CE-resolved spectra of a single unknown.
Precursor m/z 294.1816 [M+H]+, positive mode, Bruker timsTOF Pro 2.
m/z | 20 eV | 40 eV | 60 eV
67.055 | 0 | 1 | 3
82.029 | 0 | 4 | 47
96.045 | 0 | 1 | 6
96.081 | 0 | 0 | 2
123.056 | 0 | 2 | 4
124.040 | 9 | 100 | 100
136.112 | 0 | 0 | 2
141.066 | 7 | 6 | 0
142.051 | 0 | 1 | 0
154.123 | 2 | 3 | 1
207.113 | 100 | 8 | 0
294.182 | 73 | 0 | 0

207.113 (C11H15N2O2+) rules the low-energy spectrum, and 124.040 (C6H6NO2+) rules the high-energy one.
1. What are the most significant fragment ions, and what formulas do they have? 207.113 C11H15N2O2+; 124.040 C6H6NO2+; 82.029 C4H4NO+
2. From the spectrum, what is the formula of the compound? C15H23N3O3
3. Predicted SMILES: Cc1nc(C(=O)NC2CCCC2N2CCC(O)C2)c(C)o1
